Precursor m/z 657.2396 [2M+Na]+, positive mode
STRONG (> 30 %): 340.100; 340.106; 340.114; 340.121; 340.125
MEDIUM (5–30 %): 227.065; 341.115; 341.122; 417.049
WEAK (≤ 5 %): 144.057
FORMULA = C17H19NO5
PRECURSOR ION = C34H38N2NaO10+
GROUPS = carboxylic acid, amide, benzene ring, morpholine, furan
SMILES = Cc1cc2occ(CC(=O)N3CCOCC3C(=O)O)c2cc1C
INSTRUMENT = Bruker timsTOF Pro 2
COLLISION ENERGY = stepped 20/40/60 eV
CCS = 226.8
